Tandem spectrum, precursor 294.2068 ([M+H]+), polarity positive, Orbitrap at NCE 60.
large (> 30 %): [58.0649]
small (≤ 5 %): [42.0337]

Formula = C17H27NO3
Name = DMAPT
Smiles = CN(C)CC1C(=O)OC2C1CCC(C)=CCCC1(C)OC21
